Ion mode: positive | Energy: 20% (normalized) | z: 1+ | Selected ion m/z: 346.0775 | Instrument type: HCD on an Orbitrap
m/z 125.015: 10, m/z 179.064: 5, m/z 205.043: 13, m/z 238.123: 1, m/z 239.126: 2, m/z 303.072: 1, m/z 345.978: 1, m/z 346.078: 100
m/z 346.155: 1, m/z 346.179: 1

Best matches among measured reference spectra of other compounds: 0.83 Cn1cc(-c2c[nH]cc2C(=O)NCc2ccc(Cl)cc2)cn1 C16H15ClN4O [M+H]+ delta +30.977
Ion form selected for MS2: [M+H]+
Neutral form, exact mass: 345.0703
Give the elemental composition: C17H16ClN3OS
Which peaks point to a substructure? 125.015 = chlorobenzyl
Degree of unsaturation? 11
Structure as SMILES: CCc1nc(-n2cccc2)sc1C(=O)NCc1ccccc1Cl
